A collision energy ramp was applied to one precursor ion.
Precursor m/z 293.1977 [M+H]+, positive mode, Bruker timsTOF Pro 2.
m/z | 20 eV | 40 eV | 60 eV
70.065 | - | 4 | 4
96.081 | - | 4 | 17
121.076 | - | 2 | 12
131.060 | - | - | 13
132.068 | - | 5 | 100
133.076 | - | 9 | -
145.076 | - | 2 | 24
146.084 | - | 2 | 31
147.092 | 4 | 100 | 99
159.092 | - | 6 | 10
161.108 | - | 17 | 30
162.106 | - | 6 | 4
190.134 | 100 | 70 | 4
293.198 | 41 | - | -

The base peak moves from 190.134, C11H16N3+, at the lowest energy to 132.068, C8H8N2+, at the highest.
Which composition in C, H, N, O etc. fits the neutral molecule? C15H24N4O2. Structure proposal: CON(C)C(=O)CCN1CCC(c2nccc(C)n2)CC1.
